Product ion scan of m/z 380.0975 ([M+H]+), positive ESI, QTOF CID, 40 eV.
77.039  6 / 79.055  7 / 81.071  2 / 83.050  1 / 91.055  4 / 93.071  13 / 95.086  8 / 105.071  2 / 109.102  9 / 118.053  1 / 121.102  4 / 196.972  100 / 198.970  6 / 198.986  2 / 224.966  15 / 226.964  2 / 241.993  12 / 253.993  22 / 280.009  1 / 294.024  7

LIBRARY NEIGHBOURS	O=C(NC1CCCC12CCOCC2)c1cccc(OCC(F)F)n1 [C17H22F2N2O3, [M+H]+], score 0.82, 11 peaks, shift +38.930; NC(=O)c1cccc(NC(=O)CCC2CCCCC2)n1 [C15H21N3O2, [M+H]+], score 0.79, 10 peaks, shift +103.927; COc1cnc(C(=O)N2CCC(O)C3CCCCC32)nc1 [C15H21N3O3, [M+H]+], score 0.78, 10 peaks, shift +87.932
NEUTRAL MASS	379.0895
FORMULA	C17H22BrN3O2
PRECURSOR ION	C17H23BrN3O2+
SMILES	O=C(c1nc(C2CC2)ncc1Br)N1CCCC1C1CCOCC1
